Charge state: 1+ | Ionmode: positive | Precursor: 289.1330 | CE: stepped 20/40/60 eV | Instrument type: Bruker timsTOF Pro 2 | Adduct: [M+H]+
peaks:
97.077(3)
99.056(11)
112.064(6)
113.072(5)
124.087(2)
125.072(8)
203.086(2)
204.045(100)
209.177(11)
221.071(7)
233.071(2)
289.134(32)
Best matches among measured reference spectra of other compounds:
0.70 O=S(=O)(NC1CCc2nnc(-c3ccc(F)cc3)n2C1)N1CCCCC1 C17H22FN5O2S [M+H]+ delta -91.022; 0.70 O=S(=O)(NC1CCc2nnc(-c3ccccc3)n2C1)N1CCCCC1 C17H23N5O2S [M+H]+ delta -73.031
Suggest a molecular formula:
C11H20N4O3S
What's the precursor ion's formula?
C11H21N4O3S+
Q: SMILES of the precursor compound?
CC1CCCN1S(=O)(=O)N1CC(N2CCNC2=O)C1
